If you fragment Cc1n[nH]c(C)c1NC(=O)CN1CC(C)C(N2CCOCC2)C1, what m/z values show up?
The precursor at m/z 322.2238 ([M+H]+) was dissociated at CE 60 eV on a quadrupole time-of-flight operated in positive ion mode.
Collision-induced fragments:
- s [>30%]: 96.0815 [C6H10N+],124.0880 [C6H10N3+],128.0954
- m [5-30%]: 100.0764 [C5H10NO+],81.0580 [C5H7N+],80.0498 [C5H6N+],138.0664,98.0973 [C6H12N+],69.0454 [C3H5N2+],95.0611 [C5H7N2+],84.0808 [C5H10N+],82.0651 [C5H8N+],112.0880 [C5H10N3+],97.0768 [C5H9N2+],68.0503 [C4H6N+],94.0658 [C6H8N+],110.0727 [C5H8N3+],109.0772 [C6H9N2+],83.0730 [C5H9N+],122.0719 [C6H8N3+]
